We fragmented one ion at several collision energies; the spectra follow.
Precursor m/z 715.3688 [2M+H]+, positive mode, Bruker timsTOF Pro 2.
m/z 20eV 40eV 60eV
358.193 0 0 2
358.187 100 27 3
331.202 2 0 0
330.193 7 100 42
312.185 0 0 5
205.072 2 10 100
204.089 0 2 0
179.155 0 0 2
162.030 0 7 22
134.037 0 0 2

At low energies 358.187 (C18H24N5O3+) dominates the spectrum; 205.072 (C9H9N4O2+) does so at high energies.
1. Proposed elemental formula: C18H23N5O3
2. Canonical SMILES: O=C(c1ccc2[nH]c(=O)[nH]c2n1)N1CCNC(=O)C1CC1CCCCC1
